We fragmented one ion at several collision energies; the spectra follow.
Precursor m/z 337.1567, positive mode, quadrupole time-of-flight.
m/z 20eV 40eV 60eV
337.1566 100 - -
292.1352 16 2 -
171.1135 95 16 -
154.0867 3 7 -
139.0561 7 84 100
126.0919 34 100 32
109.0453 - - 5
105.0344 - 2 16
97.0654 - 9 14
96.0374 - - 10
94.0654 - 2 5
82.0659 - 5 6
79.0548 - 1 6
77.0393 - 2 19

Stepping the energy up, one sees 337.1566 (C17H22FN2O4+) lose its lead to 139.0561 (C8H8FO+).
adduct	[M+H]+
formula	C17H21FN2O4
smiles	C(=O)(Cc1ccc(OC)c(F)c1)N1CC2COCCC2(C(N)=O)C1
